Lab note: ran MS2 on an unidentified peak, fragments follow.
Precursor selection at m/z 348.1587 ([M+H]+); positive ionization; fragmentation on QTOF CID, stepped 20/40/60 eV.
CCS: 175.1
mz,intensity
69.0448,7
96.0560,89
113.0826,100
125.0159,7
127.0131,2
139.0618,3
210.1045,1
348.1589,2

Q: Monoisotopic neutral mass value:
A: 347.1513
Q: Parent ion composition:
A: C17H23ClN5O+
Q: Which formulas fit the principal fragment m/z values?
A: 125.0159 C7H6Cl+; 113.0826 C4H9N4+; 96.0560 C4H6N3+; 69.0448 C3H5N2+
Q: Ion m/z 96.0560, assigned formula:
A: C4H6N3+
Q: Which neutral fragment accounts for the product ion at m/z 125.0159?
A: C10H17N5O
Q: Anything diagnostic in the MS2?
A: 125.0159 = chlorobenzyl
Q: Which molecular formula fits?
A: C17H22ClN5O
Q: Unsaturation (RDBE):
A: 9
Q: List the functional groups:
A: urea, benzene ring, aryl chloride
Q: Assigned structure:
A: Cn1cnc(CNC(=O)NCC2(c3cccc(Cl)c3)CCCC2)n1
